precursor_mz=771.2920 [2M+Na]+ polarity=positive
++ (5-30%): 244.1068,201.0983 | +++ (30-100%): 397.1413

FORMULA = C19H23ClN4O2
INSTRUMENT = Bruker timsTOF Pro 2
COLLISION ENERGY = 60 eV
CCS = 254.7
